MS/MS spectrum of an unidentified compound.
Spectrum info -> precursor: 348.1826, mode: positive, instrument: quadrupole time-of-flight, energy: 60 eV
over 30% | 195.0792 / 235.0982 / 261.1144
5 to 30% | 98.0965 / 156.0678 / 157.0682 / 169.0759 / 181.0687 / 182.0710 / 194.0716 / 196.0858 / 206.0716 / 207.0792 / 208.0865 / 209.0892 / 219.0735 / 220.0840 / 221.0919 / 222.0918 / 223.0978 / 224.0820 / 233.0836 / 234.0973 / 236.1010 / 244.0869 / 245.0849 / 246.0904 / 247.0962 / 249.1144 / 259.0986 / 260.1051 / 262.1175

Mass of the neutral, [M+H]+ basis: 348.1826 - 1.0073 = 347.1753 Da
My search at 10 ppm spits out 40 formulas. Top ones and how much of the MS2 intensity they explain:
C17H30FNOS2 +0.1 ppm, 53%
C9H26FN7O4S +0.6 ppm, 63%
C20H21N5O +2.1 ppm, 79%
C12H22F5N5O +2.5 ppm, 60%
C12H25N7O3S +3.9 ppm, 79%
Fragment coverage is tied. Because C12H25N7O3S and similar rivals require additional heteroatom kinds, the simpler C20H21N5O is chosen (+2.1 ppm; RDBE 13).
Peak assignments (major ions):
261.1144 C16H13N4+, loss of C4H9NO
259.0986 C16H11N4+, loss of C4H11NO
247.0962 C15H11N4+, loss of C5H11NO
235.0982 C14H11N4+, loss of C6H11NO
233.0836 C14H9N4+, loss of C6H13NO
223.0978 C13H11N4+, loss of C7H11NO
208.0865 C13H10N3+, loss of C7H12N2O
196.0858 C12H10N3+, loss of C8H12N2O
194.0716 C12H8N3+, loss of C8H14N2O
The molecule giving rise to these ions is CNC(=O)C1CCCN(c2cc(C)c(C#N)c3nc4ccccc4n23)C1 (C20H21N5O).
